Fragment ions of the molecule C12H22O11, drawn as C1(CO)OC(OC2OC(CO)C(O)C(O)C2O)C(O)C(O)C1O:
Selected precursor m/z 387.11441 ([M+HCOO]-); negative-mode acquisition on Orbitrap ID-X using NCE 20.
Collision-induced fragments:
+++ (over 30%) | 341.10785 [C12H21O11-]
++ (5 to 30%) | 179.05620 [C6H11O6-], 89.02447 [C3H5O3-]
+ (up to 5%) | 119.03520 [C4H7O4-], 387.11350, 44.99807 [CHO2-], 161.04576 [C6H9O5-]
